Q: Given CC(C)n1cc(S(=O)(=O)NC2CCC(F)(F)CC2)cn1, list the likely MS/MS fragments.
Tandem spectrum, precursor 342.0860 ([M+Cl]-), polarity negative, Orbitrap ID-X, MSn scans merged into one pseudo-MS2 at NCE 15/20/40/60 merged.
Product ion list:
63.962 / 8 | 67.030 / 16 | 109.077 / 72 |
188.050 / 9 | 214.065 / 8 | 286.103 / 18 |
306.110 / 100 | 342.087 / 11
